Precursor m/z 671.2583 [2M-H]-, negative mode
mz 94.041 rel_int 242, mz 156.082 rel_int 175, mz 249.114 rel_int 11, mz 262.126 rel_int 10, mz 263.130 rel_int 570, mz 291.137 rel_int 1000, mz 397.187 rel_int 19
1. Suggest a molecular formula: C17H16N6O2
2. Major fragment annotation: 291.137 C16H15N6-; 94.041 C4H4N3-
3. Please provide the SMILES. c1(-n2nnc(C(=O)O)c2C)cccc2c1CCN(c1cnccn1)C2
4. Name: 5-methyl-1-[2-(pyrazin-2-yl)-1,2,3,4-tetrahydroisoquinolin-5-yl]-1H-1,2,3-triazole-4-carboxylic acid
5. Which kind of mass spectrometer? Bruker timsTOF Pro 2
6. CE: 20/40/60 eV combined
7. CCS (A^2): 255.3
